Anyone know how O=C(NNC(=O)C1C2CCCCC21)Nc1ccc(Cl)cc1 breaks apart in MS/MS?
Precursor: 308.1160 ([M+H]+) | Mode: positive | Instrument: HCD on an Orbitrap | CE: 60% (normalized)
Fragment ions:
95.0857 100 C7H11+
55.0179 87
67.0543 61 C5H7+
79.0543 49 C6H7+
81.0700 48 C6H9+
123.0808 42 C8H11O+
81.0336 33 C5H5O+
55.0543 14 C4H7+
